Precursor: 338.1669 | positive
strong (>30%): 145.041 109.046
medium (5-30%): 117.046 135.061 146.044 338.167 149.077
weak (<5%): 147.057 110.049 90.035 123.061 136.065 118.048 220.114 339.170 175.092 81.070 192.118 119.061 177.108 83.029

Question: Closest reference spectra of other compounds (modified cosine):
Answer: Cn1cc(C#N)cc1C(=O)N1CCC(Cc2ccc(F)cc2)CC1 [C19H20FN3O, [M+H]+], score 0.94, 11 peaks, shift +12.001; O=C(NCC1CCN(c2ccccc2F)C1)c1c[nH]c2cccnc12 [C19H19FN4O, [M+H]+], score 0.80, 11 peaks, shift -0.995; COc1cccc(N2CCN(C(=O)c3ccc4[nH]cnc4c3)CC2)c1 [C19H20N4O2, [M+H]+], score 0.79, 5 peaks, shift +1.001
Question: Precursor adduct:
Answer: [M+H]+
Question: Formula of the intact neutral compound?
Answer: C20H20FN3O
Question: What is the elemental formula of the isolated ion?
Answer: C20H21FN3O+
Question: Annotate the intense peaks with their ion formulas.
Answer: 145.041 C8H5N2O+, 135.061 C9H8F+, 109.046 C7H6F+
Question: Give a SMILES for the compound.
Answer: O=C(c1cccc2[nH]ncc12)N1CCC(Cc2cccc(F)c2)CC1
Question: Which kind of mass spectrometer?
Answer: Bruker timsTOF Pro 2
Question: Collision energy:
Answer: 40 eV
Question: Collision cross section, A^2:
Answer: 185.7
